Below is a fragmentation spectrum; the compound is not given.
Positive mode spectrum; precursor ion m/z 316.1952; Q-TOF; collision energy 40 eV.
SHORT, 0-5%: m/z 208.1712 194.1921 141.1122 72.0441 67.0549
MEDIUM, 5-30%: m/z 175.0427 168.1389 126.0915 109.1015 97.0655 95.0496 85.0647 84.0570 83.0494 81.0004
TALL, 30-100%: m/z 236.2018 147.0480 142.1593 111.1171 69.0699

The [M+H]+ assignment implies a neutral mass of 316.1952 - 1.0073 = 315.1879 Da.
Neutral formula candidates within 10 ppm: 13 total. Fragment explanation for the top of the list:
C14H23F2N5O +2.7 ppm, 99%
C16H29NO3S +3.5 ppm, 99%
C17H22FN5 +6.3 ppm, 69%
C13H25N5O4 -8.7 ppm, 80%
While C16H29NO3S and C14H23F2N5O explain an equal share of the peaks, the assignment goes to C16H29NO3S (+3.5 ppm, RDBE 3).
Taking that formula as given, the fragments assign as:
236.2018 C15H26NO+, loss of CH4O2S
147.0480 C6H11O2S+, loss of C10H19NO
142.1593 C9H20N+, loss of C7H10O3S
126.0915 C7H12NO+, loss of C9H18O2S
111.1171 C8H15+, loss of C8H15NO3S
109.1015 C8H13+, loss of C8H17NO3S
84.0570 C5H8O+, loss of C11H22NO2S
83.0494 C5H7O+, loss of C11H23NO2S
69.0699 C5H9+, loss of C11H21NO3S
Fragments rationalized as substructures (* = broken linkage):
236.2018 *CC1(CC(=O)N(C)CC2CCC(C)CC2)CC1
147.0480 *CC1(CS(C)(=O)=O)CC1
142.1593 *N(C)CC1CCC(C)CC1
111.1171 *CC1CCC(C)CC1
Record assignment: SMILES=CC1CCC(CN(C)C(=O)CC2(CS(C)(=O)=O)CC2)CC1; formula=C16H29NO3S
